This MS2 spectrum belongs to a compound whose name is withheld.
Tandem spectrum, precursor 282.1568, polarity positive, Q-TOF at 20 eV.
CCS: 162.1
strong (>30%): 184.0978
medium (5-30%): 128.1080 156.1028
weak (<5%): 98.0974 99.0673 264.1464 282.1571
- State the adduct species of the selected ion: [M+H]+
- What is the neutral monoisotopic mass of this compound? 281.1488
- Fragment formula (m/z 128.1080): C7H14NO+
- Neutral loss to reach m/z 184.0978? C3H6N4
- Formula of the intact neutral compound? C12H19N5O3
- Proposed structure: COC1CCCCN(CC(=O)Nc2ncnn2C)C1=O
